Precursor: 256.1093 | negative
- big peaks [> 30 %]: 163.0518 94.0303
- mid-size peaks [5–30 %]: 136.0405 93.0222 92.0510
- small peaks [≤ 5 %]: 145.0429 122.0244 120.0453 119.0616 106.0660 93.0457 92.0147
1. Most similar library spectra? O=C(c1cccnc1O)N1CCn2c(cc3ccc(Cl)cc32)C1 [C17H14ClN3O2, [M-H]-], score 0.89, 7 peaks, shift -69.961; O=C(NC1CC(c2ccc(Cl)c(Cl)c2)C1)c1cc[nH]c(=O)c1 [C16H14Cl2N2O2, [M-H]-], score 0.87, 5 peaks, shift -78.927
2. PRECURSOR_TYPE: [M-H]-
3. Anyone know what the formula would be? C14H15N3O2
4. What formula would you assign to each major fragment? 163.0518 C8H7N2O2-, 94.0303 C5H4NO-, 92.0510 C6H6N-
5. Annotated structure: O=C(c1cccnc1O)N1CCn2cccc2C1C
6. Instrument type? Bruker timsTOF Pro 2
7. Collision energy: 40 eV
8. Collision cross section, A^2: 158.6
